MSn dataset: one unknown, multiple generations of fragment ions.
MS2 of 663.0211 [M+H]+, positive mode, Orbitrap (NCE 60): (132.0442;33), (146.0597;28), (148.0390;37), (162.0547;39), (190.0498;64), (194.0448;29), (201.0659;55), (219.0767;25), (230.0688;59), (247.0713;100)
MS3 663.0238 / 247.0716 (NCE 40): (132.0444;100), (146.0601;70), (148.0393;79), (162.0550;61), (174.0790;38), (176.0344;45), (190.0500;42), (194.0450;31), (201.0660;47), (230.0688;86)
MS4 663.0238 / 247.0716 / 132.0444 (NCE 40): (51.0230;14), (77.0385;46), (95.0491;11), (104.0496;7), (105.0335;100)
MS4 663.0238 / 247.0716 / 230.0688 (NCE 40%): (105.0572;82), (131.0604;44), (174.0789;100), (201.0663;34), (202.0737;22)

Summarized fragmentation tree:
C27H23N2O10S4+, minus C15H12O6S4 gives C12H11N2O4+, minus HO gives C12H10N2O3+
{"formula": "C27H22N2O10S4", "class": "Benzenoids > Benzene and substituted derivatives > Diphenylethers", "name": "Secoemestrin C", "smiles": "COc1ccc(C(=O)OC2C=COC=C3C2N2C(=O)C4SSSSC2(C(=O)N4C)C3O)cc1Oc1cc(C=O)ccc1O"}
